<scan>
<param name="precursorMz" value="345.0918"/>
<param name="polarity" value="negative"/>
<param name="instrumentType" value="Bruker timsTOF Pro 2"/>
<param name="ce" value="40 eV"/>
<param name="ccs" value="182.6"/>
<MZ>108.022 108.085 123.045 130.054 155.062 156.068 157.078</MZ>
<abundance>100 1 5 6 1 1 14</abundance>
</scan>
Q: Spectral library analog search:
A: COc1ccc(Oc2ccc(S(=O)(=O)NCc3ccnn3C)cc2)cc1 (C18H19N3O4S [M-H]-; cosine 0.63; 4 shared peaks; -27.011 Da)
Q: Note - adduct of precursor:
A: [M-H]-
Q: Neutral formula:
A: C17H18N2O4S
Q: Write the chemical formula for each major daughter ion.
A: 130.054 C8H6N2-, 123.045 C7H7O2-, 108.022 C6H4O2-
Q: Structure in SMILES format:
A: N(c1ccc(CC#N)cc1)S(=O)(=O)CCOc1ccc(OC)cc1
